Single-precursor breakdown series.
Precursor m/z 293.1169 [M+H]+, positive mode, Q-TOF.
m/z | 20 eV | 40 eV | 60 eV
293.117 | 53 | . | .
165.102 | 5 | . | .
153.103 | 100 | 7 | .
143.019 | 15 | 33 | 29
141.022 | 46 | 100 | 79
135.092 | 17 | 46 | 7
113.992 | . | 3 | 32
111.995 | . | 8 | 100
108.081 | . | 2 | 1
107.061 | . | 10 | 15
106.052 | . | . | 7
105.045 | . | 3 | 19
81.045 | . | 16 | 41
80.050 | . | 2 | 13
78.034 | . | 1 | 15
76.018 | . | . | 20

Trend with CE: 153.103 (C8H13N2O+) dominant early, 111.995 (C5H3ClN+) dominant late.
Exercise: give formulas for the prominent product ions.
153.103 C8H13N2O+, 141.022 C6H6ClN2+, 135.092 C8H11N2+, 111.995 C5H3ClN+, 107.061 C6H7N2+, 105.045 C6H5N2+, 81.045 C4H5N2+, 80.050 C5H6N+
State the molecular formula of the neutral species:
C14H17ClN4O
Candidate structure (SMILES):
C1COC(c2ccn[nH]2)C(CNc2ncccc2Cl)C1
